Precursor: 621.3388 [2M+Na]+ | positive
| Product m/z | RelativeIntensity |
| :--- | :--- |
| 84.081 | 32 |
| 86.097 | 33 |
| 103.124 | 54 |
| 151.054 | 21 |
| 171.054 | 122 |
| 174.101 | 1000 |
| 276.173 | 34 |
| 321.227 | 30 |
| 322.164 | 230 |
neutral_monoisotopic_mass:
299.1746
Best-fit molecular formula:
C16H21N5O
Major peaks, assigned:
322.164 C16H21N5NaO+, 174.101 C8H13N3Na+, 171.054 C8H8N2NaO+
Top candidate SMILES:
CC(NC(=O)N1CCC(c2nccn2C)C1)c1ccccn1
Instrument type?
Bruker timsTOF Pro 2
Energy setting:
60 eV
CCS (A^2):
244.3
